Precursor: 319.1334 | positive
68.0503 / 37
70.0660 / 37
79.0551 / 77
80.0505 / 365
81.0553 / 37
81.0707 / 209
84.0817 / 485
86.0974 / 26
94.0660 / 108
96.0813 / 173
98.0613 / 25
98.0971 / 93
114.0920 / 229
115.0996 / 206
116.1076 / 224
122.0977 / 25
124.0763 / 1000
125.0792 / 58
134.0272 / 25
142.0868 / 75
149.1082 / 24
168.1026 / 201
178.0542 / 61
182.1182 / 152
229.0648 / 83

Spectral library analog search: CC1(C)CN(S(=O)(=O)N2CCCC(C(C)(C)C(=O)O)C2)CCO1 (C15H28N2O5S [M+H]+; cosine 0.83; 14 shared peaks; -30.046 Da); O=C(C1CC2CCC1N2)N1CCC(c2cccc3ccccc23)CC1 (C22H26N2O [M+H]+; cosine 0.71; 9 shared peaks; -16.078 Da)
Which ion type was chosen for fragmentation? [M+H]+
Formula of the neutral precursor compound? C13H22N2O5S
What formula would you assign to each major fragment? 124.0763 C7H10NO+, 116.1076 C6H14NO+, 114.0920 C6H12NO+, 84.0817 C5H10N+, 80.0505 C5H6N+
Structure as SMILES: CC1(C)CN(S(=O)(=O)N2C3CCC2C(C(=O)O)C3)CCO1
Instrument: Bruker timsTOF Pro 2
Energy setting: 40 eV
Collision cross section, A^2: 164.9
